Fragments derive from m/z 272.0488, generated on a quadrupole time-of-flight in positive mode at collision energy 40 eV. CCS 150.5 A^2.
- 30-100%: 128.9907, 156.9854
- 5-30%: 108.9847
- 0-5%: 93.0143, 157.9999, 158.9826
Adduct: [M+H]+
Formula: C12H11ClFNO3
Name: 2-[1-(2-chloro-3-fluorophenyl)-N-cyclopropylformamido]acetic acid
Smiles: O=C(O)CN(C(=O)c1cccc(F)c1Cl)C1CC1
